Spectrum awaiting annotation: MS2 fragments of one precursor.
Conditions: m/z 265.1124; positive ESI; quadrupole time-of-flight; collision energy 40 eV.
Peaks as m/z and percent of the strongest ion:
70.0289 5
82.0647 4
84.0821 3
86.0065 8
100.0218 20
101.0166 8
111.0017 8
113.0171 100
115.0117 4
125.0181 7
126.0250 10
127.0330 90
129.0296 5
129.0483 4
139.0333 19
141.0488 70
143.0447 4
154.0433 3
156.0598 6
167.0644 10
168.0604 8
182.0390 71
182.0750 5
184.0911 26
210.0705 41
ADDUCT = [M+H]+
FORMULA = C12H16N4OS
SMILES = C#CCNC(=O)N1CCCN(c2nccs2)CC1
